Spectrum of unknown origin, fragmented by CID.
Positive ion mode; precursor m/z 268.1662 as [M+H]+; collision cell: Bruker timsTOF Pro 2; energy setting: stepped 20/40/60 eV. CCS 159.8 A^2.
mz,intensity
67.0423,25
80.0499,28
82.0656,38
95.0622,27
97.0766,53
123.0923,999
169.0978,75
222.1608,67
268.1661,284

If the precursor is [M+H]+, then M = 268.1662 - 1.0073 = 267.1589 Da.
Got 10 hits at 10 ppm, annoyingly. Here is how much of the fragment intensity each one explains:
C13H21N3O3 +2.4 ppm, 100%
C11H26NO4P -3.8 ppm, 89%
C7H22N7O2P +6.2 ppm, 22%
C11H18FN7 -6.9 ppm, 94%
C13H21N3O3 explains the most fragment signal, so it is taken as the formula (+2.4 ppm, 5 rings plus double bonds).
Reading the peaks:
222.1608 C12H20N3O+, loss of formic acid (or H2O + CO) (CH2O2)
123.0923 C7H11N2+, loss of C6H11NO3
97.0766 C5H9N2+, loss of C8H13NO3
82.0656 C5H8N+, loss of C8H14N2O3
Best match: CCCN(CC(=O)O)C(=O)C(C)n1nc(C)cc1C [C13H21N3O3]
